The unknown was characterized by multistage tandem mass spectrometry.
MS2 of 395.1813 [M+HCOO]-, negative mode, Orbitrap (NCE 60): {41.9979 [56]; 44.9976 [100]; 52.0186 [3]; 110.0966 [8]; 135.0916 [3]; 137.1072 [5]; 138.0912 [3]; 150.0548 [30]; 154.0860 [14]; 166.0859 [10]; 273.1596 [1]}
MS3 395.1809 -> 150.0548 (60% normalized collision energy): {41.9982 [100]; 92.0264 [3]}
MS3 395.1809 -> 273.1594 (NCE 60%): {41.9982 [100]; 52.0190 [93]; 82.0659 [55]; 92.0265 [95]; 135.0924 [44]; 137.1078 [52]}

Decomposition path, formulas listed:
C19H27N2O7- -(C3H6O5)-> C16H21N2O2-
{"formula": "C18H26N2O5", "smiles": "COC(=O)C(CC(C)C)NC(=O)CCNC(=O)c1cccc(OC)c1"}
